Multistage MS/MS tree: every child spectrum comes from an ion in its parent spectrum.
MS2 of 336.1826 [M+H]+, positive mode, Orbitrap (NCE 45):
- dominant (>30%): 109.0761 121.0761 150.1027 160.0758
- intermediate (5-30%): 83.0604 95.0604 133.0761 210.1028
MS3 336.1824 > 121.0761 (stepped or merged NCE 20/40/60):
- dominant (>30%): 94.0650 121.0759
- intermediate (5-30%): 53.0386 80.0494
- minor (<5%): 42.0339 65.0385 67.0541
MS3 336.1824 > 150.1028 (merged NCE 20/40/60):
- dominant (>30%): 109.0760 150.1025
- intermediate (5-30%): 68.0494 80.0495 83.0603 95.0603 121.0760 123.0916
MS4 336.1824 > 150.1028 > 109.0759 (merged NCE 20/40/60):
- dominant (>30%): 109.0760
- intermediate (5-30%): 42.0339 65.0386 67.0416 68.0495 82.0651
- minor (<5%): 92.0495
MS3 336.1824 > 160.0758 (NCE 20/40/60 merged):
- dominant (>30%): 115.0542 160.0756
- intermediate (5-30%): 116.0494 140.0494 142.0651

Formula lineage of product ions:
C19H22N5O+ -(C12H13N3O)-> C7H9N2+
C19H22N5O+ -(C11H10N2O)-> C8H12N3+ -(C2H3N)-> C6H9N2+
1. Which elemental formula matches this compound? C19H21N5O
2. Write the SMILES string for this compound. Cc1cc(C(=O)N2CC(N)C(c3cn(C)cn3)C2)nc2ccccc12
3. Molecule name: rac-(3R,4S)-4-(1-methyl-1H-imidazol-4-yl)-1-(4-methylquinoline-2-carbonyl)pyrrolidin-3-amine
